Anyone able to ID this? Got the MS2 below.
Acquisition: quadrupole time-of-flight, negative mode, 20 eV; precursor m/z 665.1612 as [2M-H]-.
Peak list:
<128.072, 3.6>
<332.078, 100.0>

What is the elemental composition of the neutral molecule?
C14H17F2NO4S
Can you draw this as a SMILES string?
O=C(O)C1CCCN(S(=O)(=O)CCc2c(F)cccc2F)C1
